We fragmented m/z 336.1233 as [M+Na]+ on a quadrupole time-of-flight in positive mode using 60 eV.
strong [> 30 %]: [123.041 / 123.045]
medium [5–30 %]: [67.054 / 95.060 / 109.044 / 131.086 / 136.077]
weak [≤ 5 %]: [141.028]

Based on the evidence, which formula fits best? C15H23NO4S
Which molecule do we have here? N-(2-methanesulfonylcyclohexyl)-N,3,5-trimethylfuran-2-carboxamide
Resolved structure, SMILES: O=C(c1oc(C)cc1C)N(C)C1CCCCC1S(C)(=O)=O
